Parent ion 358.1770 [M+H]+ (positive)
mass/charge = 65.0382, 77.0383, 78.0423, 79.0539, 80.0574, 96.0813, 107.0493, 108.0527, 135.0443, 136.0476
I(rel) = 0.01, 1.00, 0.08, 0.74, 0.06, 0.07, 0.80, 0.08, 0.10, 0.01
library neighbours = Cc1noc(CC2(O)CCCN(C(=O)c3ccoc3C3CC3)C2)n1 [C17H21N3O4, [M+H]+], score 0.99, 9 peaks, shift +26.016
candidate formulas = C16H30ClF2NOS (-2.1 ppm), C19H23N3O4 (+2.4 ppm), C13H32N3O2PS2 (+6.6 ppm), C15H25FN5O2P (-9.1 ppm), C17H22F3N3O2 (+9.3 ppm); 53 CHNOPSFCl formulas within 10 ppm
formula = C19H23N3O4
precursor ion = C19H24N3O4+
smiles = O=C(c1ccoc1C1CC1)N1CCCC(O)(Cc2nc(C3CC3)no2)C1
name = 3-[(3-cyclopropyl-1,2,4-oxadiazol-5-yl)methyl]-1-(2-cyclopropylfuran-3-carbonyl)piperidin-3-ol
instrument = Bruker timsTOF Pro 2
collision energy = 60 eV
ccs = 184.0
